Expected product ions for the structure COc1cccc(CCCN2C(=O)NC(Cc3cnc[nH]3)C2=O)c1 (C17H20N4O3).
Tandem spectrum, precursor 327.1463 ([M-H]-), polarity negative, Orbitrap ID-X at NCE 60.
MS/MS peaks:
41.9981=100 [CNO-] 67.0296=8 [C3H3N2-] 81.0453=7 [C4H5N2-] 93.0454=11 [C5H5N2-] 97.0039=23 [C3HN2O2-] 99.0195=4 [C3H3N2O2-] 123.0446=5 162.0676=3 [C8H8N3O-]
246.1005=12 [C13H14N2O3-] 247.1081=4 [C13H15N2O3-]
